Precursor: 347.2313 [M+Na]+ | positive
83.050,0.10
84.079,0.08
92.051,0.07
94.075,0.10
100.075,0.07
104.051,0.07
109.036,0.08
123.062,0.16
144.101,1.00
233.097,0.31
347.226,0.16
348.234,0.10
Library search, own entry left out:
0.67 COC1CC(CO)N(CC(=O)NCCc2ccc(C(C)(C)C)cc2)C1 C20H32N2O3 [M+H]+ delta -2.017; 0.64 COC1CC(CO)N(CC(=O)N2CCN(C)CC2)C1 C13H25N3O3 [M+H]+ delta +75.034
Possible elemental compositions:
C11H32N8OS (+0.3 ppm), C15H33FN2O4 (-1.1 ppm), C18H32N2O3 (+2.4 ppm), C16H29FN6 (-5.2 ppm), C23H32O (-10.0 ppm); 13 CHNOPSFCl formulas within 10 ppm
What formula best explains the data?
C18H32N2O3
Diagnostic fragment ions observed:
84.079 = tetrahydropyridinium (piperidine type)
Compound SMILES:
CCC(OC1CCCC1)C(=O)NC1CCN(C(=O)CCC)CC1
MS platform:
Bruker timsTOF Pro 2
CE:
40 eV
CCS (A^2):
189.9
